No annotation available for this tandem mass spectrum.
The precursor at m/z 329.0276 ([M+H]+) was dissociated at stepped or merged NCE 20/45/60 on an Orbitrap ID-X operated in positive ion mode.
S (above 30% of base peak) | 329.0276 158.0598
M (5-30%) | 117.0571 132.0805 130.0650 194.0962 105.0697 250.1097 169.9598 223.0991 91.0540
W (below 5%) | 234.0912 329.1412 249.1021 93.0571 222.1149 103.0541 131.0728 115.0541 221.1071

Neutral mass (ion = [M+H]+): 329.0276 - 1.0073 = 328.0203 Da.
Allowing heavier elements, C16H13BrN2O fits at -2.4 ppm (RDBE 11).
Fragment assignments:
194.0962 C14H12N+, loss of C2H2BrNO
158.0598 C10H8NO+, loss of C6H6BrN
132.0805 C9H10N+, loss of C7H4BrNO
130.0650 C9H8N+, loss of C7H6BrNO
117.0571 C8H7N+, loss of C8H7BrNO
Q: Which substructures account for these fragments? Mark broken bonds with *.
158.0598 *N=CC(C(*)=O)c1ccc(C)cc1
132.0805 *N=CC(*)c1ccc(C)cc1
130.0650 *N=CC(*)c1ccc(C)cc1
Everything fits Cc1ccc(C2C=NN(c3ccc(Br)cc3)C2=O)cc1, a C16H13BrN2O molecule.
Without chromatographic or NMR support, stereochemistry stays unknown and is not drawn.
